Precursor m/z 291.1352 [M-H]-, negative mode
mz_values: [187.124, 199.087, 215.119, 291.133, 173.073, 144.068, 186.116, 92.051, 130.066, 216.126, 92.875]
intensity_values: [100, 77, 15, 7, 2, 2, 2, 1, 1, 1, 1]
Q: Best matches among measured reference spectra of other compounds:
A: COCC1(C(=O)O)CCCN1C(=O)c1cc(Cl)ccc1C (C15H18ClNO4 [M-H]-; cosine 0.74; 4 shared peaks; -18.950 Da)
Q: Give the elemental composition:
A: C15H20N2O4
Q: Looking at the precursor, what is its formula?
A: C15H19N2O4-
Q: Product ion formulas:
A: 215.119 C13H15N2O-, 199.087 C12H11N2O-, 187.124 C12H15N2-
Q: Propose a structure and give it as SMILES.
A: CCc1cccnc1C(=O)N1CCCC1(COC)C(=O)O
Q: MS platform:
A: Bruker timsTOF Pro 2
Q: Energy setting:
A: 20/40/60 eV combined
Q: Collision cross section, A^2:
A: 242.6
